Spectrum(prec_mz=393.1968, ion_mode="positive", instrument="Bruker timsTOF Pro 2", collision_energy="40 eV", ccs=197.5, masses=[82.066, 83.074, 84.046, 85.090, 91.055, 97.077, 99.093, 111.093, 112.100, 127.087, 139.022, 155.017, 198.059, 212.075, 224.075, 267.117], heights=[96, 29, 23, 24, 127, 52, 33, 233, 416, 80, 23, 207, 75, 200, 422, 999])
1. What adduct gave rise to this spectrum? [M+H]+
2. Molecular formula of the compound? C19H28N4O3S
3. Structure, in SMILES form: Cc1ccc(S(=O)(=O)N2CCCN(Cc3noc(C(C)(C)C)n3)CC2)cc1
